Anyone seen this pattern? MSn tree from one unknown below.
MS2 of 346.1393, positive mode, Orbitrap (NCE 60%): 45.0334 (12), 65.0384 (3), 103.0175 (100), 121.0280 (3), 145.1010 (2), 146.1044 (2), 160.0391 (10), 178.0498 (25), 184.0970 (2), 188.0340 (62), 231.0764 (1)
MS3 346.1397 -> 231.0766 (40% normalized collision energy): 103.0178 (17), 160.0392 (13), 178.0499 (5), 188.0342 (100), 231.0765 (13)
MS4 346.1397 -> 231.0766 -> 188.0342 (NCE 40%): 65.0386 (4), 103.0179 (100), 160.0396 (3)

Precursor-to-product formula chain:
C17H20N3O5+ -(C5H9NO2)-> C12H11N2O3+ -(C2H5N)-> C10H6NO3+
- Ion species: [M+H]+
- Which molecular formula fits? C17H19N3O5
- Which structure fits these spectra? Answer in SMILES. COCC(=O)N1CCN(C(=O)c2ccc3c(c2)C(=O)N(C)C3=O)CC1
